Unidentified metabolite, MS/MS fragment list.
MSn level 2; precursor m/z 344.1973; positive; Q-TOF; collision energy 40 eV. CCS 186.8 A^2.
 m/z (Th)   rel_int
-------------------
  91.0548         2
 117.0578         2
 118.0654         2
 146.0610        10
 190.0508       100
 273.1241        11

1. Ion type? [M+H]+
2. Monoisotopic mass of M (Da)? 343.1896
3. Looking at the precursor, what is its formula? C19H26N3O3+
4. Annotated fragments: 273.1241 C15H17N2O3+, 190.0508 C10H8NO3+, 146.0610 C9H8NO+
5. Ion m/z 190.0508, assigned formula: C10H8NO3+
6. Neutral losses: C4H9N (pyrrolidine) to 273.1241
7. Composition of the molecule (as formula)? C19H25N3O3
8. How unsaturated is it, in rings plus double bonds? 9
9. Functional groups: amide, tertiary amine, carbamate, benzene ring, piperidine, pyrrolidine
10. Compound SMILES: O=C(c1ccc(N2CCOC2=O)cc1)N1CCCC(N2CCCC2)C1
